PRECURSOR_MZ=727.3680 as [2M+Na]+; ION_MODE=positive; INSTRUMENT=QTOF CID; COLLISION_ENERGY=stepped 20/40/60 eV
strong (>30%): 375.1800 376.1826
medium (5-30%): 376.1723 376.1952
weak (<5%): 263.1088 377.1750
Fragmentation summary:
375.1800 C20H24N4NaO2+
Predicted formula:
C20H24N4O2
Functional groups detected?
secondary amine, benzene ring, pyrazole
Resolved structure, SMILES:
C1(NCc2ncc(-c3ccc(C)cc3)o2)CCOC1c1cnn(C)c1C
Which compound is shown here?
(2R,3S)-2-(1,5-dimethyl-1H-pyrazol-4-yl)-N-{[5-(4-methylphenyl)-1,3-oxazol-2-yl]methyl}oxolan-3-amine
